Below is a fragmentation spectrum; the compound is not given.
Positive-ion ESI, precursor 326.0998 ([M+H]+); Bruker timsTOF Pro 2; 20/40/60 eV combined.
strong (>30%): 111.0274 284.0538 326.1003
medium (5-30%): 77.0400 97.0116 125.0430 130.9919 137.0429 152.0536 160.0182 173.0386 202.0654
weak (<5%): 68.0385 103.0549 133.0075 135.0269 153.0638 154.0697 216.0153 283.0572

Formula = C14H19N3O2S2
Groups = sulfonamide, thiophene, pyrazole
Smiles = C1(C)c2ccsc2CCN1S(=O)(=O)c1cnn(C(C)C)c1
